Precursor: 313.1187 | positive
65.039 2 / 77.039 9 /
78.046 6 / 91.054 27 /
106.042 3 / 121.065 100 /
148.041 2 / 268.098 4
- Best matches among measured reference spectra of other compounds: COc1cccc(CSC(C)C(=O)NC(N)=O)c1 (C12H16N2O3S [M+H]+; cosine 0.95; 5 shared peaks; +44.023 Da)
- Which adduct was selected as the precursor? [M+H]+
- So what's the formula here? C17H16N2O4
- Common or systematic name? N-[(3-methoxyphenyl)methyl]-2-(2-oxo-2,3-dihydro-1,3-benzoxazol-3-yl)acetamide
- Structure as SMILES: COc1cccc(CNC(=O)Cn2c(=O)oc3ccccc32)c1
- MS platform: Bruker timsTOF Pro 2
- Which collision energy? 20/40/60 eV combined
- CCS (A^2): 176.0
